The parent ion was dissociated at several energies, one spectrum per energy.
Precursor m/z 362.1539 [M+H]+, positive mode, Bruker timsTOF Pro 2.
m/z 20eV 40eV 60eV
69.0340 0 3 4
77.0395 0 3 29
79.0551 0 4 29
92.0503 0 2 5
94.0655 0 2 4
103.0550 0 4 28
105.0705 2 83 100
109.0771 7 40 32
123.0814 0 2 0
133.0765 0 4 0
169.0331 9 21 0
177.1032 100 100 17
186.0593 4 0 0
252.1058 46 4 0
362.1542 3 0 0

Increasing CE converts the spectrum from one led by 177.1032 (C10H13N2O+) to one led by 105.0705 (C8H9+).
Q: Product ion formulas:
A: 252.1058 C13H18NO2S+, 177.1032 C10H13N2O+, 169.0331 C8H9O2S+, 109.0771 C6H9N2+, 105.0705 C8H9+, 103.0550 C8H7+, 77.0395 C6H5+
Q: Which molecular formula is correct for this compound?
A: C18H23N3O3S
Q: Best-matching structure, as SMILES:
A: Cc1ccc(S(=O)(=O)NC2(c3noc(C4CC4)n3)CCCC2)cc1C
Q: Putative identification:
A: N-[1-(5-cyclopropyl-1,2,4-oxadiazol-3-yl)cyclopentyl]-3,4-dimethylbenzene-1-sulfonamide
